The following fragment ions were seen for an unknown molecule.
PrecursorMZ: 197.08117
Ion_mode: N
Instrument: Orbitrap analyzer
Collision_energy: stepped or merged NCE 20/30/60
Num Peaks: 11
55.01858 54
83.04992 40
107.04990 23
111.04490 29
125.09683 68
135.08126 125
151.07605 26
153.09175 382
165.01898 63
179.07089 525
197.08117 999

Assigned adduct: [M-H]-. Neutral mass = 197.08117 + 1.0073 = 198.0884 Da.
Neutral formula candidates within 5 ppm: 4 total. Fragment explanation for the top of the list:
C8H16F2OS -2.8 ppm, 56%
C11H15FS +3.0 ppm, 0%
C10H14O4 -3.8 ppm, 95%
m/z 153.09175 unexplained by C8H16F2OS; explained by C10H14O4 as C9H13O2-.
Of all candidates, C10H14O4 explains the product ions best (-3.8 ppm, RDBE 4).
Assigned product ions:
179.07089 C10H11O3-, loss of water (H2O)
153.09175 C9H13O2-, loss of carbon dioxide (CO2)
135.08126 C9H11O-, loss of CH2O3
125.09683 C8H13O-, loss of C2O3
55.01858 C3H3O-, loss of C7H10O3
Fragment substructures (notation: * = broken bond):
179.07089 *C(=O)CCCCC1=C(C)C(=O)OC1
153.09175 *CCCCC1=C(C)C(=O)OC1
55.01858 *CCC(*)=O
Pretty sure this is C1OC(=O)C(C)=C1CCCCC(=O)O - formula checks out as C10H14O4.
How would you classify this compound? Fatty acids and conjugates
